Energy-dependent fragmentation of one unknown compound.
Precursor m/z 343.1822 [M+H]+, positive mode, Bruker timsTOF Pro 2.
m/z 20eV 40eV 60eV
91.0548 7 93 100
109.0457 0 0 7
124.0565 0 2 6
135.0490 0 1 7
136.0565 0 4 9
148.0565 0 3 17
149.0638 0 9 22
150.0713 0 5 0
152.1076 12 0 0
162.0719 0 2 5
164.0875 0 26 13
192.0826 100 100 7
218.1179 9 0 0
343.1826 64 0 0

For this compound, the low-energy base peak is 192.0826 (C11H11FNO+) and the high-energy base peak is 91.0548 (C7H7+).
{"fragments": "192.0826 C11H11FNO+, 164.0875 C10H11FN+, 149.0638 C9H8FN+, 148.0565 C9H7FN+, 91.0548 C7H7+", "formula": "C20H23FN2O2", "smiles": "c1cc(C)c(NC(=O)CC2CN(Cc3ccccc3)CCO2)cc1F", "name": "2-(4-benzylmorpholin-2-yl)-N-(5-fluoro-2-methylphenyl)acetamide"}
